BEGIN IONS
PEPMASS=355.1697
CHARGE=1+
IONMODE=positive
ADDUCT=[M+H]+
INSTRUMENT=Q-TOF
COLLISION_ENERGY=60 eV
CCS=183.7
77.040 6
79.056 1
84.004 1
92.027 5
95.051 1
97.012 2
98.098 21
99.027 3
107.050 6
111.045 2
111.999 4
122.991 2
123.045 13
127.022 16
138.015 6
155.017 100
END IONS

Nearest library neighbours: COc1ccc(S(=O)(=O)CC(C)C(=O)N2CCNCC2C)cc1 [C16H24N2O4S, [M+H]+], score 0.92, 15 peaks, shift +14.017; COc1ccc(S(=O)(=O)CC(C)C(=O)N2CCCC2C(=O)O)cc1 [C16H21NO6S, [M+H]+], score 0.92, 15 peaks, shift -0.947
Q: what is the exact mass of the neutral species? 354.1613
Candidate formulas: C10H23F5N6S (-0.2 ppm), C17H24ClFN4O (+0.4 ppm), C17H26N2O4S (+3.1 ppm), C14H30N2O4S2 (-6.4 ppm); 61 CHNOPSFCl formulas within 10 ppm
What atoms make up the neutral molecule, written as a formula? C17H26N2O4S
Major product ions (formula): 155.017 C7H7O2S+, 138.015 C7H6OS+, 127.022 C6H7OS+, 111.999 C5H4OS+, 107.050 C7H7O+, 98.098 C6H12N+, 92.027 C6H4O+
Proposed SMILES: C1NCCC1CCNC(=O)C(C)CS(=O)(=O)c1ccc(OC)cc1
